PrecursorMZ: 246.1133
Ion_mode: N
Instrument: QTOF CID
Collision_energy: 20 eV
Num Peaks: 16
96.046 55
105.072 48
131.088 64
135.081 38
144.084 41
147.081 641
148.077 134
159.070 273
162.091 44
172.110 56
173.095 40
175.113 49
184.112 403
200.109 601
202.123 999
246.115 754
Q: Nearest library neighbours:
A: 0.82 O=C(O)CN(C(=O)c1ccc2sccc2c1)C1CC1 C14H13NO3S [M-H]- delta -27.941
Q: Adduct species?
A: [M-H]-
Q: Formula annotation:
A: C14H17NO3
Q: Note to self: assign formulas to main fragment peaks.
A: 202.123 C13H16NO-, 200.109 C13H14NO-, 147.081 C10H11O-
Q: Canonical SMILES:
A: C=CCN(CC(=O)O)C(=O)c1cc(C)cc(C)c1
Q: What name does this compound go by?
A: 2-[1-(3,5-dimethylphenyl)-N-(prop-2-en-1-yl)formamido]acetic acid
